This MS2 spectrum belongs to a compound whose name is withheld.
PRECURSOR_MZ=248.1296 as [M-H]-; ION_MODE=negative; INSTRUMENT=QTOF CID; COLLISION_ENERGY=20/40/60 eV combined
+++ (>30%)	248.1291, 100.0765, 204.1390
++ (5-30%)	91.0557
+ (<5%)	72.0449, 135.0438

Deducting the [M-H]- adduct from the precursor gives 248.1296 + 1.0073 = 249.1369 Da.
Formula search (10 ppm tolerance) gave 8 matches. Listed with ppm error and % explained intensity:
C14H19NO3 +1.5 ppm, 100%
C11H20FNO4 -3.1 ppm, 89%
C8H20N5O2P +5.7 ppm, 100%
C7H16FN7O2 +7.7 ppm, 100%
Tied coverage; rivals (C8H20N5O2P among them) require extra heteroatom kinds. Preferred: C14H19NO3, +1.5 ppm, RDBE 6.
Subformula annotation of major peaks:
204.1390 C13H18NO-, loss of carbon dioxide (CO2)
100.0765 C5H10NO-, loss of C9H8O2
91.0557 C7H7-, loss of C7H11NO3
72.0449 C3H6NO-, loss of C11H12O2
Give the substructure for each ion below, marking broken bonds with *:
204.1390 *c1cccc(CCNC(=O)C(C)CC)c1
100.0765 *NC(=O)C(C)CC
91.0557 *Cc1cccc(*)c1
Formula C14H19NO3 - structure CCC(C)C(=O)NCCc1cccc(C(=O)O)c1.
